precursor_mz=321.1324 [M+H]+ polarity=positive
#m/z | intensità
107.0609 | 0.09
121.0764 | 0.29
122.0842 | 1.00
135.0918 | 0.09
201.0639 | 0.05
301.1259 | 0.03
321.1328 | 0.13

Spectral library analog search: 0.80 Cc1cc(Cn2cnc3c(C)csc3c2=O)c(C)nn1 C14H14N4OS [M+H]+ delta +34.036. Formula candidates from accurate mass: C11H21FN6S2 (-0.6 ppm), C16H15F3N4 (+0.8 ppm), C15H22F2O3S (-2.0 ppm), C10H17FN6O5 (+2.1 ppm), C15H23Cl2FN2 (+9.0 ppm); 55 CHNOPSFCl formulas within 10 ppm. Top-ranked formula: C16H15F3N4. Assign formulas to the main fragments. 201.0639 C9H8F3N2+; 135.0918 C8H11N2+; 122.0842 C7H10N2+; 121.0764 C7H9N2+; 107.0609 C6H7N2+. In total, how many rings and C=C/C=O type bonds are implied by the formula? 10. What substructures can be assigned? tertiary amine; benzene ring; pyridine; imidazole; trifluoromethyl. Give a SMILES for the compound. CN(Cc1ccncc1)Cc1nc2cc(C(F)(F)F)ccc2[nH]1. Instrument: Bruker timsTOF Pro 2. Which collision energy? 20 eV. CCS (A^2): 165.9.
